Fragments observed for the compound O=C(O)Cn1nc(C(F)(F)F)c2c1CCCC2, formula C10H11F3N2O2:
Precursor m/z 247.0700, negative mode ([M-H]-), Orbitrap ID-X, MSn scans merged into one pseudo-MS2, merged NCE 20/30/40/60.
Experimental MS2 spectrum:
143.0611	999	C9H7N2-
163.0673	416	C9H8FN2-
68.9955	275	CF3-
201.0639	150	C9H8F3N2-
202.0354	125	C8H5F3N2O-
183.0734	104	C9H9F2N2-
247.0691	101	C10H10F3N2O2-
155.0423	100	C7H5F2N2-
185.0327	76	C8H4F3N2-
203.0795	53	C9H10F3N2-
187.0483	47	C8H6F3N2-
199.0483	34	C9H6F3N2-
